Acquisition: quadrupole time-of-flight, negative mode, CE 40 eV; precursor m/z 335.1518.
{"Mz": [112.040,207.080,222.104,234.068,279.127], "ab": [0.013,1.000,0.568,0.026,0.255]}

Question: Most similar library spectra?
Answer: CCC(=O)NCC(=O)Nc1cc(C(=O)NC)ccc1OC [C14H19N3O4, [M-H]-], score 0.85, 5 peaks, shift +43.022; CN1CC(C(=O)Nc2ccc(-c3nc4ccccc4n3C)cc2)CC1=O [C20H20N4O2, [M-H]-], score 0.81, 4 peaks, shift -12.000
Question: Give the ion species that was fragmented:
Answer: [M-H]-
Question: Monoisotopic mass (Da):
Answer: 336.1586
Question: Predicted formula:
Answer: C19H20N4O2
Question: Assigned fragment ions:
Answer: 279.127 C16H15N4O-, 222.104 C14H12N3-
Question: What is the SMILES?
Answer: CCC(=O)NCC(=O)Nc1ccc(-c2nc3ccccc3n2C)cc1
Question: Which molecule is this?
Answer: N-({[4-(1-methyl-1H-1,3-benzodiazol-2-yl)phenyl]carbamoyl}methyl)propanamide
